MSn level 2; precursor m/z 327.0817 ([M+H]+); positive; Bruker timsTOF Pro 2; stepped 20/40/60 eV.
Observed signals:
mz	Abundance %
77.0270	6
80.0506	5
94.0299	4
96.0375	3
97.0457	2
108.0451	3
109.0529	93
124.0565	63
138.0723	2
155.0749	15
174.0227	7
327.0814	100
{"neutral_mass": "326.0737", "candidate_formulas": "C12H9F3N6O2 (+1.6 ppm), C14H15FN2O4S (+2.4 ppm), C19H12F2O3 (-3.2 ppm), C13H18Cl2F2N2O (-6.1 ppm), C7H15F4N4O4P (-7.0 ppm); 87 CHNOPSFCl formulas within 10 ppm", "formula": "C14H15FN2O4S", "fragments": "124.0565 C7H7FN+", "smiles": "COc1ccc(S(=O)(=O)N(CCO)c2cccc(F)c2)cn1"}
